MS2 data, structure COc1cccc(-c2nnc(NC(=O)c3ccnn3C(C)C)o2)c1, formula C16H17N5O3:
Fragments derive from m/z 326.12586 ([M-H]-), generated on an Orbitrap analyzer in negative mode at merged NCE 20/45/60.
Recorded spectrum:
Mass;norm. int.
67.02989;12
119.04975;3
135.03109;48
147.05566;6
160.02764;8
175.05062;16
177.07752;100
326.12482;90
